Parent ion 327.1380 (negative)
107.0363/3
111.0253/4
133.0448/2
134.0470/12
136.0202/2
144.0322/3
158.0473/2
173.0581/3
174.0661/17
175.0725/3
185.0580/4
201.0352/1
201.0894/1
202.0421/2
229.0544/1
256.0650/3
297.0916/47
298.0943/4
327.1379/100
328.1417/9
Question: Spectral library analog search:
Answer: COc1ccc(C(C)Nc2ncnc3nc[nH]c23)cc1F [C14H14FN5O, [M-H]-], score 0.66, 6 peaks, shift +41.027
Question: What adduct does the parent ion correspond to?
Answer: [M-H]-
Question: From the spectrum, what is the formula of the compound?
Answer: C16H17FN6O
Question: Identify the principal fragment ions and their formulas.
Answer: 297.0916 C14H10FN6O-, 185.0580 C8H5N6-, 173.0581 C7H5N6-, 111.0253 C6H4FO-
Question: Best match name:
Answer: N4-[1-(3-fluoro-4-methoxyphenyl)ethyl]-6-(1H-pyrazol-1-yl)pyrimidine-4,5-diamine
Question: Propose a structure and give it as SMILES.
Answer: COc1ccc(C(C)Nc2ncnc(-n3cccn3)c2N)cc1F
Question: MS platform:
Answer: Bruker timsTOF Pro 2
Question: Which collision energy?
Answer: 20/40/60 eV combined
Question: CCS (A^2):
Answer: 181.5
